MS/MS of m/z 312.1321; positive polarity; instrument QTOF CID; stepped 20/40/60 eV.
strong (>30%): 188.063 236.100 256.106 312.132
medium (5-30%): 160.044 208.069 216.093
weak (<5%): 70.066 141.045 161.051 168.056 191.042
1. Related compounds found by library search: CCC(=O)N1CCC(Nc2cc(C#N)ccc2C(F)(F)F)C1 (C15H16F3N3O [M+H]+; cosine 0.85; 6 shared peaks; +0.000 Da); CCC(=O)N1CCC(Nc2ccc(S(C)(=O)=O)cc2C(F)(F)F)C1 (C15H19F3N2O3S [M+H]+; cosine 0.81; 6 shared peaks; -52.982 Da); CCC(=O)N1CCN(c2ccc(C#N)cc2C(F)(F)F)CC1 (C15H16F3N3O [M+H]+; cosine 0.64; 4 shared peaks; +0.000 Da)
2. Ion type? [M+H]+
3. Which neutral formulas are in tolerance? C15H16F3N3O (+0.9 ppm), C17H20ClF2N (-1.3 ppm), C11H18N7O2P (-3.7 ppm), C18H15F2N3 (+4.6 ppm), C8H19FN7O3P (-7.3 ppm); 36 CHNOPSFCl formulas within 10 ppm
4. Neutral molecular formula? C15H16F3N3O
5. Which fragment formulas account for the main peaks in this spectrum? 256.106 C12H13F3N3+, 216.093 C12H11FN3+, 161.051 C9H6FN2+, 70.066 C4H8N+
6. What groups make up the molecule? amide; aniline nitrogen; nitrile; benzene ring; pyrrolidine; trifluoromethyl
7. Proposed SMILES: CCC(=O)N1CCC(Nc2ccc(C(F)(F)F)c(C#N)c2)C1
